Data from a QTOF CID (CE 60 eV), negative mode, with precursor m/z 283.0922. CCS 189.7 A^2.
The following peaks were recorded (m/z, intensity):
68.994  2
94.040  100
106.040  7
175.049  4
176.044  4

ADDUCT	[M-H]-
NEUTRAL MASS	284.0997
PRECURSOR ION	C11H10F3N6-
FRAGMENTS	176.044 C6H5F3N3-; 175.049 C7H6F3N2-; 106.040 C5H4N3-; 94.040 C4H4N3-
FORMULA	C11H11F3N6
RDBE	8
GROUPS	pyrimidine; trifluoromethyl
SMILES	Cc1cc(C(F)(F)F)nc(N2CC(c3nc[nH]n3)C2)n1
